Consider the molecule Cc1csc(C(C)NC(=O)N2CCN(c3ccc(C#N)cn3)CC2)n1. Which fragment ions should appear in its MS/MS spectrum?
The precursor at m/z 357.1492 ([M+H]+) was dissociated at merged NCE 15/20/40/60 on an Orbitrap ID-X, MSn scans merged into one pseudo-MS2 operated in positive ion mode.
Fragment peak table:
strong (>30%): 126.0372 [C6H8NS+] 169.0430 [C7H9N2OS+]
medium (5-30%): 44.9793 73.0106 121.0395 146.0712 [C8H8N3+] 189.1135 [C10H13N4+]
weak (<5%): 54.0338 [C3H4N+] 119.0603 [C7H7N2+] 357.1487 [C17H21N6OS+]
